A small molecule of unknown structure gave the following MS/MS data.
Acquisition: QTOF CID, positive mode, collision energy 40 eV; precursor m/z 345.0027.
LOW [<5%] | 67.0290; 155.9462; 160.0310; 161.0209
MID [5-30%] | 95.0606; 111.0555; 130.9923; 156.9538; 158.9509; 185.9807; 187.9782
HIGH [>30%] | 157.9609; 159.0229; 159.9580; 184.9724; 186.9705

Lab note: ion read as [M+H]+, so M = 345.0027 - 1.0073 = 343.9954 Da.
The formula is C11H13BrN4O2S (+3.4 ppm, RDBE 7).
Proposed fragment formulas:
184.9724 C6H6BrN2+, loss of C5H8N2O2S
159.0229 C5H7N2O2S+, loss of C6H7BrN2
157.9609 C5H5BrN+, loss of C6H9N3O2S
156.9538 C5H4BrN+, loss of C6H10N3O2S
130.9923 C3H3N2O2S+, loss of C8H11BrN2
95.0606 C5H7N2+, loss of C6H7BrN2O2S
67.0290 C3H3N2+, loss of C8H11BrN2O2S
Here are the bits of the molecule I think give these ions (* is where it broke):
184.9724 *N(C)c1cc(Br)ccn1
159.0229 *S(=O)(=O)c1cnn(CC)c1
157.9609 *c1cc(Br)ccn1
156.9538 *c1cc(Br)ccn1
With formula C11H13BrN4O2S, the structure that explains the spectrum is CCn1cc(S(=O)(=O)N(C)c2cc(Br)ccn2)cn1.
